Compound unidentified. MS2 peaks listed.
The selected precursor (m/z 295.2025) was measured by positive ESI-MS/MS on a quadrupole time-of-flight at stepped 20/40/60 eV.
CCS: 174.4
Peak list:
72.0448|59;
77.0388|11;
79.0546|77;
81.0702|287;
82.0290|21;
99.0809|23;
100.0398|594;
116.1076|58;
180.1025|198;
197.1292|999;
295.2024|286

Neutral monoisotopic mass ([M+H]+): 295.2025 - 1.0073 = 294.1952 Da
Against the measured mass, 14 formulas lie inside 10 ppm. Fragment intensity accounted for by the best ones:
C9H26N8OS +0.7 ppm, 70%
C16H26N2O3 +3.0 ppm, 100%
C11H27ClN6O +5.9 ppm, 57%
C9H23FN8O2 +8.2 ppm, 95%
The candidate C16H26N2O3 wins on explained fragment intensity; error +3.0 ppm, RDBE 5.
The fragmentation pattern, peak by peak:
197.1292 C10H17N2O2+, loss of C6H10O
180.1025 C10H14NO2+, loss of C6H13NO
116.1076 C6H14NO+, loss of C10H13NO2
100.0398 C4H6NO2+, loss of C12H21NO
81.0702 C6H9+, loss of C10H18N2O3
79.0546 C6H7+, loss of C10H20N2O3
72.0448 C3H6NO+, loss of C13H21NO2
Everything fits CC(C)CCC(=O)NC1CCC(N2C(=O)CCC2=O)CC1, a C16H26N2O3 molecule.
